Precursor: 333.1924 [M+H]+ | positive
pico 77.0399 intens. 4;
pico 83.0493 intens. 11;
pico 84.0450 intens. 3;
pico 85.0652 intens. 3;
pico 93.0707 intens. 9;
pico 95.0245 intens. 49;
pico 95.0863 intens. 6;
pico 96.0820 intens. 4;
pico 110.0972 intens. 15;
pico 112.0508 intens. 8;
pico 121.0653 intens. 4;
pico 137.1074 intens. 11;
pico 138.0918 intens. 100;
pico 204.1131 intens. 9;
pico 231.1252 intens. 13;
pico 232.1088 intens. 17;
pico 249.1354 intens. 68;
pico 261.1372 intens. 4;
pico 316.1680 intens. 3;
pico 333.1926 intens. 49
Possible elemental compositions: C17H24N4O3 (+0.9 ppm), C11H26F2N4O5 (-6.0 ppm), C17H27ClF2N2 (+6.1 ppm), C15H23F3N4O (+8.2 ppm), C13H20N10O (+8.9 ppm); 25 CHNOPSFCl formulas within 10 ppm. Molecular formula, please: C17H24N4O3. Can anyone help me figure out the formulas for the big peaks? 249.1354 C12H17N4O2+, 138.0918 C8H12NO+, 95.0245 C4H3N2O+. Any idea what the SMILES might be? O=C1CCC(NC(=O)c2ccnn2C2CCOCC2)C(C2CC2)N1. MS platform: Bruker timsTOF Pro 2. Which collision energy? stepped 20/40/60 eV. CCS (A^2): 186.4.
